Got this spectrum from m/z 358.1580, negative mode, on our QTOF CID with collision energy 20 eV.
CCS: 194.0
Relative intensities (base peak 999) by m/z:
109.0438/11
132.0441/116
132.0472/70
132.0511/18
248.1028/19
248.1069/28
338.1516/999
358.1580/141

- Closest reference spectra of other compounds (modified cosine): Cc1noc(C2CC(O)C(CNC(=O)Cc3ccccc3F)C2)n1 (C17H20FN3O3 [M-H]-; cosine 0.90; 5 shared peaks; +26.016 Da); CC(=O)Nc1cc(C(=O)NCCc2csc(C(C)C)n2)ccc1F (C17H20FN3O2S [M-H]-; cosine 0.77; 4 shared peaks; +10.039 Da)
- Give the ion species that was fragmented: [M-H]-
- Give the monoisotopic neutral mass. 359.1645
- Based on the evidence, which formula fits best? C19H22FN3O3
- Annotated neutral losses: FH (hydrogen fluoride) to 338.1516
- Suggested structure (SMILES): O=C(Cc1ccccc1F)NCC1CC(c2nc(C3CC3)no2)CC1O
